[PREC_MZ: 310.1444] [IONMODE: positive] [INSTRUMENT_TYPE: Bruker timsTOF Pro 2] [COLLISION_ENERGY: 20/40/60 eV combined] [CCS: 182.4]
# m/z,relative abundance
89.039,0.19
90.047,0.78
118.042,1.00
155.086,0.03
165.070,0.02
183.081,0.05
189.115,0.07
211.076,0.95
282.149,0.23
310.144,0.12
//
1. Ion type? [M+H-NH3]+
2. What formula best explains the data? C19H22N2O3
3. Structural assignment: CC(C)(CNC(=O)c1ccc(COc2ccccc2)cc1)C(N)=O
